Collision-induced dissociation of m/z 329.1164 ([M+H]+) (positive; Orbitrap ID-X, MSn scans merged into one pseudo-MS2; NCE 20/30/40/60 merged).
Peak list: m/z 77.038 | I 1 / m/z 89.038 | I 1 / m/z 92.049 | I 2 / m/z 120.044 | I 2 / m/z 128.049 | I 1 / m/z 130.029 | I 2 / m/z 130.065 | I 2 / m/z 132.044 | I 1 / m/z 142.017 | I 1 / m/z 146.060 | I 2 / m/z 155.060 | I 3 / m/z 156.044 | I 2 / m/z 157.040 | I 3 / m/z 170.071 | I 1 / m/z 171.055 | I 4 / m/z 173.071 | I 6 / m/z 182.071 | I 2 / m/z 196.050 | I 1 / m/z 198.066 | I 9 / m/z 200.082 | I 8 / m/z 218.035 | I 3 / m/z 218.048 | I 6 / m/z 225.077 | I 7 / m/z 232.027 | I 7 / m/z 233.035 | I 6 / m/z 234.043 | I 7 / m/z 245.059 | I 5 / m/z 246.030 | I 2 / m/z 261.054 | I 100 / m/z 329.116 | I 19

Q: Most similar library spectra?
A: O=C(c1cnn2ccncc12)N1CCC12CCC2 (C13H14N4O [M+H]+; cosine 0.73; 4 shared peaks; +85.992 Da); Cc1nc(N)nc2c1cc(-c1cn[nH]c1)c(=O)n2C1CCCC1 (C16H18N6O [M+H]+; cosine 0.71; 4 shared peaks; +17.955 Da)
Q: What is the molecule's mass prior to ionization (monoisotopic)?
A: 328.1091
Q: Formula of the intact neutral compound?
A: C17H17ClN4O
Q: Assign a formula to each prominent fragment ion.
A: 261.054 C12H10ClN4O+; 234.043 C11H9ClN3O+; 225.077 C12H9N4O+; 200.082 C11H10N3O+; 198.066 C11H8N3O+
Q: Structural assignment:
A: c1cccc2c1N(C1CCCC1)c1nc(Cl)ncc1N(C)C2=O
